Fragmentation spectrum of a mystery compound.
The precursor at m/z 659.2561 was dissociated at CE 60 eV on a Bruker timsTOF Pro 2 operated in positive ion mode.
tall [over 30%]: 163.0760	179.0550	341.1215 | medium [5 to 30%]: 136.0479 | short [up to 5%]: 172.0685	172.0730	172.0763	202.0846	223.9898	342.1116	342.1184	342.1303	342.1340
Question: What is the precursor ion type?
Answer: [2M+Na]+
Question: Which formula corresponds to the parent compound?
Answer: C15H18N4O4
Question: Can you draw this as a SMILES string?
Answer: Cc1noc(CNC(=O)NC(C)(C)c2ccc3c(c2)OCO3)n1
